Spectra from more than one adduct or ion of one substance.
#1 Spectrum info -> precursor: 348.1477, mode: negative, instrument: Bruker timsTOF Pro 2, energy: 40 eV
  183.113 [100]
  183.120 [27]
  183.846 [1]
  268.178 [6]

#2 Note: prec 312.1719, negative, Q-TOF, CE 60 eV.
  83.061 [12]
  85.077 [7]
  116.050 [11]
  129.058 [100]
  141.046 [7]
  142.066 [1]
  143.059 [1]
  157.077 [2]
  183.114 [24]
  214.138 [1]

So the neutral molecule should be 313.1783 from 348.1477 as [M+Cl]-; 313.1792 from 312.1719 as [M-H]-.
1. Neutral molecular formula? C18H23N3O2
2. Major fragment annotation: from the [M+Cl]- precursor, 268.178 C17H22N3-; 183.113 C9H15N2O2-
3. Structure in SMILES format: O=C(O)C1(CN2CCN(Cc3cc4ccccc4[nH]3)CC2)CC1
